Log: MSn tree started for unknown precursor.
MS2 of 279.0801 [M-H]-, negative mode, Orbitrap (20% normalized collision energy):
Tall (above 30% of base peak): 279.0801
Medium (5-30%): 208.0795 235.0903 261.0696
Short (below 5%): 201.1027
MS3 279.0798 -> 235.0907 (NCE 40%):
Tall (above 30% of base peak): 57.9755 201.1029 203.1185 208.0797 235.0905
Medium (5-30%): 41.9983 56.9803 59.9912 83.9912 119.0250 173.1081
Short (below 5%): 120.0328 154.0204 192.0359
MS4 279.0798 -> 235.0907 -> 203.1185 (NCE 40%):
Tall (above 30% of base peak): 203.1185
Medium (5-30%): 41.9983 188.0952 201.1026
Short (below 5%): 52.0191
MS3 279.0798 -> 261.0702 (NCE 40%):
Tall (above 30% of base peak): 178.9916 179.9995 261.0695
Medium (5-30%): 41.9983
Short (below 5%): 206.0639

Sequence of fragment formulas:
C13H15N2O3S- -(CO2)-> C12H15N2OS- -(S)-> C12H15N2O-
C13H15N2O3S- -(H2O)-> C13H13N2O2S-
- Identify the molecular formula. C13H16N2O3S
- Identified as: 1-(1,3-thiazole-4-carbonyl)-octahydro-1H-indole-2-carboxylic acid
- Structure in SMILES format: O=C(O)C1CC2CCCCC2N1C(=O)c1cscn1
